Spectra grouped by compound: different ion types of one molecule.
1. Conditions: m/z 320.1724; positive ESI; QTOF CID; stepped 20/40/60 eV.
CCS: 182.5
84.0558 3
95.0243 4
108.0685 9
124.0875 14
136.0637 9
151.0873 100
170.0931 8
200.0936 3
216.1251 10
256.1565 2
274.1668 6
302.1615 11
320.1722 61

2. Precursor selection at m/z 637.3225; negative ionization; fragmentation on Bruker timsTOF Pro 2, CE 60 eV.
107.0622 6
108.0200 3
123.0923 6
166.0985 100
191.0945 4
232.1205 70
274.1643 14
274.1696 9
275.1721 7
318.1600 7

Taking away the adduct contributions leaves 319.1651 from 320.1724 as [M+H]+; 319.1649 from 637.3225 as [2M-H]-.
- Formula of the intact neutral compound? C15H21N5O3
- Top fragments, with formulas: from the [M+H]+ precursor, 302.1615 C15H20N5O2+; 216.1251 C11H14N5+; 151.0873 C8H11N2O+; 124.0875 C6H10N3+; 108.0685 C6H8N2+
- Connectivity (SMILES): CC(C)(C)c1cc(C(=O)Nc2ccn(C(C)(C)C(=O)O)n2)[nH]n1
